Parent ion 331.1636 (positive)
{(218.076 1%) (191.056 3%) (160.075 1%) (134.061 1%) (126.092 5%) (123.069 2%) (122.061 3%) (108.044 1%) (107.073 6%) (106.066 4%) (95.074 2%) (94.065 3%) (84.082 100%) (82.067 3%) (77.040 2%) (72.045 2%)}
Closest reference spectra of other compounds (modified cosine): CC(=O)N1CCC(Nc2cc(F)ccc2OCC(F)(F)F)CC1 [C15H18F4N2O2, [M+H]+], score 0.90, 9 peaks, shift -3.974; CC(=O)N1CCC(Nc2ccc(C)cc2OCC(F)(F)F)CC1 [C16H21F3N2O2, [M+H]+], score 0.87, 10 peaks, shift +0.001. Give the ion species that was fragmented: [M+H]+. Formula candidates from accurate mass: C16H21F3N2O2 (+2.5 ppm), C21H24ClF (+3.8 ppm), C11H22N8O2S (-7.0 ppm), C13H25F3N2O2S (-7.8 ppm), C16H27O5P (-10.0 ppm); 47 CHNOPSFCl formulas within 10 ppm. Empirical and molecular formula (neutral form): C16H21F3N2O2. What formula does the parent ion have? C16H22F3N2O2+. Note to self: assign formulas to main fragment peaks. 126.092 C7H12NO+; 107.073 C7H9N+; 106.066 C7H8N+; 84.082 C5H10N+. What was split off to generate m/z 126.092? C9H10F3NO. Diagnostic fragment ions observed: 84.082 = tetrahydropyridinium (piperidine type). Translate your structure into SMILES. CC(=O)N1CCC(Nc2cccc(OCC(F)(F)F)c2C)CC1. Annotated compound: 1-(4-{[2-methyl-3-(2,2,2-trifluoroethoxy)phenyl]amino}piperidin-1-yl)ethan-1-one. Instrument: Bruker timsTOF Pro 2. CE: 60 eV. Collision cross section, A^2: 174.7.
